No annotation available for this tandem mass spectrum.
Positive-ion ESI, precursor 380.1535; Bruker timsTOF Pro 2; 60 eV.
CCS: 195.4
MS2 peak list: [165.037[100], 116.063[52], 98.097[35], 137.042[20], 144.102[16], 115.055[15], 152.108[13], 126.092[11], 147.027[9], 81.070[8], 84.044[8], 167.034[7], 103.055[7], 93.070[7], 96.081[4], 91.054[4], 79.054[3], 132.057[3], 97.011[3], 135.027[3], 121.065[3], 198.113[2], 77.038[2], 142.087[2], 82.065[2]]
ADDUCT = [M+H]+
FORMULA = C19H25NO5S
SMILES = CC1(C(=O)O)CCN(C(=O)CCS(=O)(=O)c2ccc3c(c2)CCC3)CC1
